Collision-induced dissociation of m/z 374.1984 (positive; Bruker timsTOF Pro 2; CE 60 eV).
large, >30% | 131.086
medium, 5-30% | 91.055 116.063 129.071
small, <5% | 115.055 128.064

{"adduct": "[M+H]+", "candidate_formulas": "C15H29F2NO7 (-0.2 ppm), C22H23N5O (+2.3 ppm), C14H24F5N5O (+2.7 ppm), C18H28FNO6 (+2.8 ppm), C15H33Cl2N3O3 (+3.3 ppm); 51 CHNOPSFCl formulas within 10 ppm", "formula": "C22H23N5O", "fragments": "131.086 C10H11+, 129.071 C10H9+, 116.063 C9H8+, 91.055 C7H7+", "diagnostic_ions": "91.055 = benzyl/tropylium", "groups": "tertiary amine, benzene ring, pyrimidine", "smiles": "CN(Cc1nnc2n(C)c(=O)c3ccccc3n12)C1CCCc2ccccc21"}
